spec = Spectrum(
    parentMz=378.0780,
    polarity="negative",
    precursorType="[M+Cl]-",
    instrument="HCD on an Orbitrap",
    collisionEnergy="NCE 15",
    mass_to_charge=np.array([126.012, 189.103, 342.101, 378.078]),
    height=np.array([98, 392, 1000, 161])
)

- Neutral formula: C18H18ClN3O2
- Main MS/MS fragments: 342.101 C18H17ClN3O2-, 189.103 C11H13N2O-, 126.012 C6H5ClN-
- What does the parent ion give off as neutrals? ClH (hydrogen chloride) to 342.101
- Which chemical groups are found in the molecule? amide, urea, benzene ring, pyrrolidine, aryl chloride
- Give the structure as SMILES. O=C(Nc1ccc(C(=O)N2CCCC2)cc1)Nc1cccc(Cl)c1
